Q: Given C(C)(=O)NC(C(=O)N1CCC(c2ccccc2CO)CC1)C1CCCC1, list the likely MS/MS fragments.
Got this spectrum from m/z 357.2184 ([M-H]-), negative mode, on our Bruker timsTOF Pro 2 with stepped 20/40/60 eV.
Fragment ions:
357.2186(100%) C21H29N2O3-
141.1023(30%) C7H13N2O-
183.1134(17%) C9H15N2O2-
166.0874(11%) C9H12NO2-
162.0945(6%) C10H12NO-
315.2117(2%)
